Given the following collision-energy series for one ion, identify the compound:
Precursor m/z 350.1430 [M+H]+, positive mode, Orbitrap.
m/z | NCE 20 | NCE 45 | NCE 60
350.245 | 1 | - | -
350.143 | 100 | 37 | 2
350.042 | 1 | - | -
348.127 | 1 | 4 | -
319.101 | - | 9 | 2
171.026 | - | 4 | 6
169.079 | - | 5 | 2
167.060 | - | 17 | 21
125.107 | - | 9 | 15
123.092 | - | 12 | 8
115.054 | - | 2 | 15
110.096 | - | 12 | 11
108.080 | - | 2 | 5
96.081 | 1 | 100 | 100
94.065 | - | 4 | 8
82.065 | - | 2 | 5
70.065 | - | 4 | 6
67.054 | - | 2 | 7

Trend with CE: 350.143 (C19H20N5S+) dominant early, 96.081 (C6H10N+) dominant late.
Formula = C19H19N5S
Smiles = CN1CCC(c2nnc3sc(-c4ccc5ccccc5c4)nn23)CC1
